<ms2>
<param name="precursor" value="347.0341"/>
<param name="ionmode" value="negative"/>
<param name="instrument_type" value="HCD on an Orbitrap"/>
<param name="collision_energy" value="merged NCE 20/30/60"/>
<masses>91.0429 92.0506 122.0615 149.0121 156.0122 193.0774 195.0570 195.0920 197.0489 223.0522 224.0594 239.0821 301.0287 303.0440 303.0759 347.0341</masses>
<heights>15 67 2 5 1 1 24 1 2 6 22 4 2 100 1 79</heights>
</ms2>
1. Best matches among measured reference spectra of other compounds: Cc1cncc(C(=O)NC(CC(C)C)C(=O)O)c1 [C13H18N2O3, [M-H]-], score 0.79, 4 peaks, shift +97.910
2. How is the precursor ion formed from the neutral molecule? [M-H]-
3. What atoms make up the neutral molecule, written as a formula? C15H12N2O6S
4. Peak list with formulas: 303.0440 C14H11N2O4S-, 92.0506 C6H6N-, 91.0429 C6H5N-
5. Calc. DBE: 11
6. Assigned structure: c1cc(S(=O)(=O)Nc2ccccc2C(=O)O)cc2oc(=O)n(C)c12
